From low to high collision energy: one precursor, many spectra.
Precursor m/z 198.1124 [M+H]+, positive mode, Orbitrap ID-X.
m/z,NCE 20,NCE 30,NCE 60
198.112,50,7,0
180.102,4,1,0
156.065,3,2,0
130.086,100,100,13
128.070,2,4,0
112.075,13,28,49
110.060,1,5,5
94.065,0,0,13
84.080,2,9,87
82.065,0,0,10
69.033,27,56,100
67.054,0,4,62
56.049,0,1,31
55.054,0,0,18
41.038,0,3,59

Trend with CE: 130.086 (C6H12NO2+) dominant early, 69.033 (C4H5O+) dominant late.
Fragments: 130.086 C6H12NO2+; 112.075 C6H10NO+; 94.065 C6H8N+; 84.080 C5H10N+; 82.065 C5H8N+; 69.033 C4H5O+; 67.054 C5H7+; 56.049 C3H6N+
Formula: C10H15NO3
Smiles: O=C(O)C1CCN(C(=O)C2CC2)CC1
